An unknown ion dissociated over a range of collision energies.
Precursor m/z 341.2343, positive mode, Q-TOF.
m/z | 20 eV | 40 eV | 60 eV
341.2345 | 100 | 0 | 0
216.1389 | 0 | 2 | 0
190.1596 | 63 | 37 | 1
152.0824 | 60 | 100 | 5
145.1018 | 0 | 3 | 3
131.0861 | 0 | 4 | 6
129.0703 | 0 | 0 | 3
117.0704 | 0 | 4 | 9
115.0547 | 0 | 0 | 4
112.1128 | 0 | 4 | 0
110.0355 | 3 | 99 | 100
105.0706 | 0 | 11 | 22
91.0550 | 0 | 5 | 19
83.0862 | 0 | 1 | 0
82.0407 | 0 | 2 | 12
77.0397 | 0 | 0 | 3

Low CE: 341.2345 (C20H29N4O+) most intense. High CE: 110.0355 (C4H4N3O+) most intense.
State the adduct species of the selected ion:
[M+H]+
Annotated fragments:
190.1596 C13H20N+; 152.0824 C7H10N3O+; 110.0355 C4H4N3O+; 105.0706 C8H9+; 91.0550 C7H7+; 82.0407 C3H4N3+
Write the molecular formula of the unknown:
C20H28N4O
What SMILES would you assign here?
CCCn1nccc1NC(=O)N1CCCC(C)(c2ccccc2)CC1
Name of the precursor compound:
4-methyl-4-phenyl-N-(1-propyl-1H-pyrazol-5-yl)azepane-1-carboxamide
